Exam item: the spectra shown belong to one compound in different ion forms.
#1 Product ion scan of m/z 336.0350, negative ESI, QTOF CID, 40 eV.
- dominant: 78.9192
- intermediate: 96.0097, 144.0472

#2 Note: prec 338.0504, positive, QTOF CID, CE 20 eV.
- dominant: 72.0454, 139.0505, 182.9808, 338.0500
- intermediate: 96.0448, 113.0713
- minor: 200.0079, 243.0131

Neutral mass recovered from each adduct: 337.0423 from 336.0350 as [M-H]-; 337.0431 from 338.0504 as [M+H]+.
Neutral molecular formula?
C14H16BrN3O2
What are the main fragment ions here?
from the [M-H]- precursor, 144.0472 C9H6NO-; 78.9192 Br-
Substance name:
1-[(2-bromo-3-methylphenyl)methyl]-3-[(3-methyl-1,2-oxazol-5-yl)methyl]urea
Canonical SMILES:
Cc1cc(CNC(=O)NCc2cccc(C)c2Br)on1
